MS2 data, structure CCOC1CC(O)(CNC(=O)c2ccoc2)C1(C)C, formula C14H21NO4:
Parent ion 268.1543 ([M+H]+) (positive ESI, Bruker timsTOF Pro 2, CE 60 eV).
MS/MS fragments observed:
# Mass, Height, Ion
95.013, 100, C5H3O2+
77.039, 10, C6H5+
91.055, 5, C7H7+
67.019, 3, C4H3O+
94.065, 2, C6H8N+
